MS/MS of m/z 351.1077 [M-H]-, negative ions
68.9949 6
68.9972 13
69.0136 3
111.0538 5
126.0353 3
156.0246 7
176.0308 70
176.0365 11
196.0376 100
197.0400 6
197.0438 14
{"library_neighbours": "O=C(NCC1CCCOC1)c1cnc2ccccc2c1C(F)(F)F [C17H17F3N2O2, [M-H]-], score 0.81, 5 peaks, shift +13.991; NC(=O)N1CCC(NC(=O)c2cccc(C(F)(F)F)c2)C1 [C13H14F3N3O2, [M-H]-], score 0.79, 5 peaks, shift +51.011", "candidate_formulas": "C16H15F3N4O2 (+0.8 ppm), C12H20F4O7 (+1.3 ppm), C12H24Cl2F2N2O3 (+5.0 ppm); 95 CHNOPSFCl formulas within 10 ppm", "formula": "C16H15F3N4O2", "smiles": "NC(=O)N1CCC(NC(=O)c2cnc3ccccc3c2C(F)(F)F)C1", "instrument": "Bruker timsTOF Pro 2", "collision_energy": "60 eV", "ccs": "178.6"}
